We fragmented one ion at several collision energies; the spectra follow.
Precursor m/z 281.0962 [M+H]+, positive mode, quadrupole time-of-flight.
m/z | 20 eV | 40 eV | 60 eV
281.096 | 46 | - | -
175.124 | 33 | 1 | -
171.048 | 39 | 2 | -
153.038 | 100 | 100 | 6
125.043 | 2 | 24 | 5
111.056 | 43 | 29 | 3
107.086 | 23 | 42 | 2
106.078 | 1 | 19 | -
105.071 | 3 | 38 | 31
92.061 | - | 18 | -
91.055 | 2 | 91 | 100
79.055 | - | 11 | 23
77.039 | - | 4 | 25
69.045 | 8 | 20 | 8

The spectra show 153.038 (C8H9OS+) as the strongest signal at low energy, with 91.055 (C7H7+) taking its place at high energy.
{"formula": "C13H16N2O3S", "smiles": "Cc1nc(C(C)S(=O)(=O)c2ccc(C)c(C)c2)no1"}
